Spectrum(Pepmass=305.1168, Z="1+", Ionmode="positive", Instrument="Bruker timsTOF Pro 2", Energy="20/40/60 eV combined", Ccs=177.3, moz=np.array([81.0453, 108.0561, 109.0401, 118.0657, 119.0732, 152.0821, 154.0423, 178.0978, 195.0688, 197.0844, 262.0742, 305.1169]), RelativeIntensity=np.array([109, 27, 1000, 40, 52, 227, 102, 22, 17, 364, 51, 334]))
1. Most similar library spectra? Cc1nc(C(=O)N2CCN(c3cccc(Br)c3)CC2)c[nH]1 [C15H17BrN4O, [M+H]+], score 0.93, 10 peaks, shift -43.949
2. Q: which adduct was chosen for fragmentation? [M+H]+
3. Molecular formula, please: C15H17ClN4O
4. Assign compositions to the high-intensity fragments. 197.0844 C10H14ClN2+, 154.0423 C8H9ClN+, 152.0821 C7H10N3O+, 109.0401 C5H5N2O+, 81.0453 C4H5N2+
5. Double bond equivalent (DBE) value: 9
6. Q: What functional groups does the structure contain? amide; aniline nitrogen; benzene ring; piperazine; imidazole; aryl chloride
7. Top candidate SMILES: Cc1nc(C(=O)N2CCN(c3ccc(Cl)cc3)CC2)c[nH]1
8. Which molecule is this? 1-(4-chlorophenyl)-4-(2-methyl-1H-imidazole-4-carbonyl)piperazine
